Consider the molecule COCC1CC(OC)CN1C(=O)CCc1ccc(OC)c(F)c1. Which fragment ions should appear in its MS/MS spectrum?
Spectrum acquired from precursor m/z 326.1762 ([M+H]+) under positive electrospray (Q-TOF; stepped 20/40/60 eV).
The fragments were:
146.118 100 C7H16NO2+
139.056 94 C8H8FO+
294.151 63 C16H21FNO3+
326.177 57 C17H25FNO4+
114.092 30 C6H12NO+
82.065 21 C5H8N+
105.034 6 C7H5O+
77.039 6 C6H5+
80.050 5 C5H6N+
96.037 4 C6H5F+
109.045 3 C7H6F+
